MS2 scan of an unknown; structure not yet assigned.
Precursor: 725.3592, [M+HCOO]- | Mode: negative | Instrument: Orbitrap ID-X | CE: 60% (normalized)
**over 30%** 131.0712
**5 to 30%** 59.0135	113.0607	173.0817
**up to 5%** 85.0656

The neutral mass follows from [M+HCOO]- as 725.3592 - 44.9982 = 680.3610 Da.
The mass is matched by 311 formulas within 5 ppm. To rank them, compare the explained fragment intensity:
C38H58Cl2O6 -0.1 ppm, 100%
C45H48N2O4 -0.6 ppm, 100%
C32H56O15 -1.4 ppm, 100%
Rather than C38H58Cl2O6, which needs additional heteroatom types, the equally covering C32H56O15 is selected (-1.4 ppm, RDBE 5).
Peak-by-peak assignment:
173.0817 C8H13O4-, loss of C25H44O13
131.0712 C6H11O3-, loss of C27H46O14
113.0607 C6H9O2-, loss of C27H48O15
59.0135 C2H3O2-, loss of C31H54O15; acetate or sugar cross-ring ion
The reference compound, CCC(C)C(OC(C)=O)C(=O)OC(C(=O)OC(C(=O)OC(C(=O)OCC(O)C(O)C(O)C(O)CO)C(C)CC)C(C)CC)C(C)CC, has the formula C32H56O15.
How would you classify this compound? Depsipeptides
